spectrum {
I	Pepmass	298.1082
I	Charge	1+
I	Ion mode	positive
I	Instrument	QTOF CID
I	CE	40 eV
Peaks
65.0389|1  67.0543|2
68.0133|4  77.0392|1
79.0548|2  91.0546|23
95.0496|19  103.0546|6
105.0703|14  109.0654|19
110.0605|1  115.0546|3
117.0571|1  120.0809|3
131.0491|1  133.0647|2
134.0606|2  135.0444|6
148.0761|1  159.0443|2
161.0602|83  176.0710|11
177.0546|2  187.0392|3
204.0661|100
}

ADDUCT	[M+H]+
FORMULA	C17H15NO4
FRAGMENTS	204.0661 C11H10NO3+; 187.0392 C11H7O3+; 176.0710 C10H10NO2+; 161.0602 C10H9O2+; 115.0546 C9H7+; 103.0546 C8H7+; 95.0496 C6H7O+; 68.0133 C3H2NO+
SMILES	Cc1ccc2oc(C(=O)NC(C)c3ccco3)cc(=O)c2c1
NAME	N-[1-(furan-2-yl)ethyl]-6-methyl-4-oxo-4H-chromene-2-carboxamide
